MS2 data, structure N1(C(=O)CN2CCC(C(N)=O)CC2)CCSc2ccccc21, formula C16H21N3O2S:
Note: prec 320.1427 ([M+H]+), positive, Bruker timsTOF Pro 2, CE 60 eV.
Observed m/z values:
mzs = [164.0535, 141.1026, 136.0217, 131.0735, 124.0762, 123.0928, 112.0761, 98.0602, 96.0809, 95.0725, 94.0654, 84.0806, 81.0575, 80.0494, 79.0546, 77.0388, 70.0651, 69.0698, 68.0492, 67.0542];
intensities = [0.07, 0.88, 0.08, 0.04, 0.12, 0.03, 0.60, 0.92, 1.00, 0.16, 0.18, 0.15, 0.07, 0.07, 0.05, 0.06, 0.04, 0.13, 0.07, 0.05];
label = ["C9H10NS+", "C7H13N2O+", "C7H6NS+", "C9H9N+", "C7H10NO+", "C7H11N2+", "C6H10NO+", "C5H8NO+", "C6H10N+", "C6H9N+", "C6H8N+", "C5H10N+", "C5H7N+", "C5H6N+", "C6H7+", "C6H5+", "C4H8N+", "C5H9+", "C4H6N+", "C5H7+"]
